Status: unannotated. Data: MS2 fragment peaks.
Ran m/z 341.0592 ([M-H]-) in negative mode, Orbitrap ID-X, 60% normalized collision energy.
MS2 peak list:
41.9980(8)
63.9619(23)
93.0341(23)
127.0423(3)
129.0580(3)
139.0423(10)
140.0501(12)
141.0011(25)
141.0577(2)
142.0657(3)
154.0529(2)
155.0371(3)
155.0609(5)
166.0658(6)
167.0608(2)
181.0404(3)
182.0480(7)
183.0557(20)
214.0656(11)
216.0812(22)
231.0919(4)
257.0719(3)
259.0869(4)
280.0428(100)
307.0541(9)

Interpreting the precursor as [M-H]- gives M = 341.0592 + 1.0073, i.e. 342.0665 Da.
There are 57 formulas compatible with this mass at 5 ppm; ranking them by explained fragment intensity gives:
C17H14N2O4S -2.8 ppm, 100%
C12H15ClN6O2S -0.3 ppm, 94%
C9H18N4O6S2 -0.9 ppm, 83%
C15H8F2N6O2 -3.5 ppm, 74%
Fragment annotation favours C17H14N2O4S, with a -2.8 ppm error and RDBE of 12.
Fragments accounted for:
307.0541 C17H11N2O2S-, loss of H2O2
280.0428 C16H10NO2S-, loss of CH3NO2
183.0557 C11H7N2O-, loss of C6H6O3S
141.0011 C6H5O2S-, loss of C11H8N2O2
140.0501 C10H6N-, loss of C7H7NO4S
63.9619 O2S-, loss of C17H13N2O2
41.9980 CNO-, loss of C16H13NO3S; cyanate
The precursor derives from oxamflatin (C17H14N2O4S), SMILES O=C(C=CC#Cc1cccc(NS(=O)(=O)c2ccccc2)c1)NO.
Likely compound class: Benzene and substituted derivatives / Sulfanilides
